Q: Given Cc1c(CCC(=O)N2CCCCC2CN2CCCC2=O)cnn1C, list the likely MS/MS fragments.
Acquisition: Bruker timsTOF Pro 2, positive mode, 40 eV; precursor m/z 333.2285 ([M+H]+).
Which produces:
79.0540 2 [C6H7+]
81.0697 12 [C6H9+]
86.0599 3 [C4H8NO+]
98.0600 21 [C5H8NO+]
98.0964 23 [C6H12N+]
109.0762 39 [C6H9N2+]
151.0871 5 [C8H11N2O+]
154.1232 6 [C9H16NO+]
165.1392 34 [C10H17N2+]
166.1231 5 [C10H16NO+]
183.1498 100 [C10H19N2O+]
248.1760 3 [C14H22N3O+]
CCS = 174.8
